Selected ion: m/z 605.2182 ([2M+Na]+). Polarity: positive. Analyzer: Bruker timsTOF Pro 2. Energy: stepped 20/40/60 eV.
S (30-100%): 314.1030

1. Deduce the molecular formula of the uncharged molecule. C13H14FN5O2
2. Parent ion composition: C26H28F2N10NaO4+
3. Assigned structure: O=C(NCC1CCOC1c1ncn[nH]1)c1ncccc1F
